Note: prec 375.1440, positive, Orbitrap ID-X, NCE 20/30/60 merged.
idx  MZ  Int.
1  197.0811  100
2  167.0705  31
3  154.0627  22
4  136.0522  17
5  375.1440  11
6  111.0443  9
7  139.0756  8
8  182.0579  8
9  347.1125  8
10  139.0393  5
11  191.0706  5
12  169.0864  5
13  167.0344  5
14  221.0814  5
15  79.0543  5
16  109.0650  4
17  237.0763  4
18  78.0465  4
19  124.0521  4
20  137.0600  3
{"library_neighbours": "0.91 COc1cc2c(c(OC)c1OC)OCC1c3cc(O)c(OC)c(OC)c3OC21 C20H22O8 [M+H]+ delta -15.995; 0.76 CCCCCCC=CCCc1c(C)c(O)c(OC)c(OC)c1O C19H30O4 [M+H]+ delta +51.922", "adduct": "[M+H]+", "formula": "C20H22O7", "precursor_ion": "C20H23O7+", "fragments": "347.1125 C18H19O7+; 197.0811 C10H13O4+; 182.0579 C9H10O4+; 167.0705 C9H11O3+; 154.0627 C8H10O3+; 139.0756 C8H11O2+; 136.0522 C8H8O2+; 111.0443 C6H7O2+", "neutral_losses": "C2H4 (ethylene) to 347.1125", "groups": "methoxy, benzene ring", "smiles": "COc1cc2c(cc1OC)C1Oc3c(cc(OC)c(OC)c3OC)C1CO2", "name": "2,3,8,9,10-pentamethoxy-6a,11a-dihydro-6H-[1]benzofuro[3,2-c]chromene"}
